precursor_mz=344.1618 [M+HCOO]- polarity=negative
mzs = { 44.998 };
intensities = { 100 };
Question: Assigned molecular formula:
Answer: C17H21N3O2
Question: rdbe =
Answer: 9
Question: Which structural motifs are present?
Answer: amide; benzene ring; pyrazole
Question: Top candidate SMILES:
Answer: CC1(NC(=O)Cc2cnn(-c3ccccc3)c2)CCOCC1
Question: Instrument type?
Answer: Orbitrap ID-X, MSn scans merged into one pseudo-MS2
Question: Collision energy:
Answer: NCE 15/20/40/60 merged
